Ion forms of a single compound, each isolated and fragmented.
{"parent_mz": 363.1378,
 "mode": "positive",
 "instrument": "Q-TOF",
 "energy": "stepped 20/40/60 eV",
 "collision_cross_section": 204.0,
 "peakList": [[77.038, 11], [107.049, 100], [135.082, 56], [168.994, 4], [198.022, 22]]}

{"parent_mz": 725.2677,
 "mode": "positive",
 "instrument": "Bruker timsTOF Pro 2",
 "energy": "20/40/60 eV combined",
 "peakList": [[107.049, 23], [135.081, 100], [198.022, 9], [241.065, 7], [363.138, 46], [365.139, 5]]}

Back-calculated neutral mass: 362.1305 from 363.1378 as [M+H]+, 362.1302 from 725.2677 as [2M+H]+.
FORMULA	C18H22N2O4S
FRAGMENTS	from the [2M+H]+ precursor, 198.022 C8H8NO3S+, 135.081 C9H11O+, 107.049 C7H7O+
NAME	N-[(4-ethoxyphenyl)methyl]-N-methyl-3-(methylsulfamoyl)benzamide
SMILES	N(C)S(=O)(=O)c1cccc(C(=O)N(C)Cc2ccc(OCC)cc2)c1
